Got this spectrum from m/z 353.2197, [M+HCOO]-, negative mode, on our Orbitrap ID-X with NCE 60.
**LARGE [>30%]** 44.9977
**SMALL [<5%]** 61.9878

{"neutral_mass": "308.2212", "formula": "C16H28N4O2", "groups": "urea; pyrazole", "smiles": "N(C(=O)NCC1CCOC(C)C1)c1cnn(CCCC)c1C"}
